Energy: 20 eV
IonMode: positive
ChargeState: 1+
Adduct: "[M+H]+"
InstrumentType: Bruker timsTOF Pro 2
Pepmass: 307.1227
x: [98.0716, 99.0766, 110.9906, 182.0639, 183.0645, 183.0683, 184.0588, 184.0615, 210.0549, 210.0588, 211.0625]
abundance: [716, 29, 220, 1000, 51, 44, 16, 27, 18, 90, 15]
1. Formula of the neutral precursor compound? C14H18N4O2S
2. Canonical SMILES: CC(C)C(NC(=O)c1cccs1)C(=O)Nc1ccn(C)n1
